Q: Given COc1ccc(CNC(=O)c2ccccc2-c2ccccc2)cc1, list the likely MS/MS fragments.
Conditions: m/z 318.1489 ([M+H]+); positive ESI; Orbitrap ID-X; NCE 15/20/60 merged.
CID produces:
91.0541:4[C7H7+] 95.0490:3[C6H7O+] 121.0644:100[C8H9O+] 153.0697:7[C12H9+] 181.0645:50[C13H9O+] 210.0914:4[C14H12NO+] 318.1496:5[C21H20NO2+]
